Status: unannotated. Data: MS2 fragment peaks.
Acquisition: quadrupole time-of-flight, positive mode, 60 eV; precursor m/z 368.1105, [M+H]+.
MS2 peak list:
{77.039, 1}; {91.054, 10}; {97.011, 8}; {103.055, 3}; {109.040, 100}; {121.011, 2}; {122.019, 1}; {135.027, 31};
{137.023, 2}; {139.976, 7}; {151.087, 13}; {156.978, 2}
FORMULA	C16H21N3O3S2
SMILES	C(C)(C)n1nc(C(=O)NC2CC(C)S(=O)(=O)c3sccc32)cc1C
